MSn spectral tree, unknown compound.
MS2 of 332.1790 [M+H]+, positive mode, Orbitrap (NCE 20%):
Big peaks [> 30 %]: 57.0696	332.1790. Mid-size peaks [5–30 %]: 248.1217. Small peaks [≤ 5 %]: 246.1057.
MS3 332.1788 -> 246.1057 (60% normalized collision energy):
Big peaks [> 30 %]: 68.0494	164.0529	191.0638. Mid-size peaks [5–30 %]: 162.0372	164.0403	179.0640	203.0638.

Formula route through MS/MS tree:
C18H26N3OS+ -(C5H10O)-> C13H16N3S+
FORMULA: C18H25N3OS
SMILES: Cc1ccc(C)c2sc(N3CCN(C(=O)C(C)(C)C)CC3)nc12
